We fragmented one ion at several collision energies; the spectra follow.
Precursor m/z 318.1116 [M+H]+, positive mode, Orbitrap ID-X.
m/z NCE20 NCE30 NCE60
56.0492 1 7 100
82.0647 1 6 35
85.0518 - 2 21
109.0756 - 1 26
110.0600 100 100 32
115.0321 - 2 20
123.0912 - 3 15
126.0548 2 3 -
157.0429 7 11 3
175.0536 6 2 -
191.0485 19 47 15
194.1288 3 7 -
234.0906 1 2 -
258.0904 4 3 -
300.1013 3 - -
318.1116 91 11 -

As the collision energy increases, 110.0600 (C6H8NO+) gives way to 56.0492 (C3H6N+) as the dominant ion.
Q: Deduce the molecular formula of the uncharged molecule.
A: C12H19N3O5S
Q: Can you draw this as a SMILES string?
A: CCn1cc(S(=O)(=O)N2CCOC(CC(=O)O)C2)nc1C
